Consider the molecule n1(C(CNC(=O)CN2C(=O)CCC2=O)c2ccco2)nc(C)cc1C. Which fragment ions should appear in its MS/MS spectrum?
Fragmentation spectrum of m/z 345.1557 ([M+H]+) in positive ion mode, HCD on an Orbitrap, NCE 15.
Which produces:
345.155, 8% (C17H21N4O4+)
249.087, 100% (C12H13N2O4+)
140.034, 8% (C6H6NO3+)
112.039, 2% (C5H6NO2+)
110.060, 5% (C6H8NO+)
97.076, 5% (C5H9N2+)
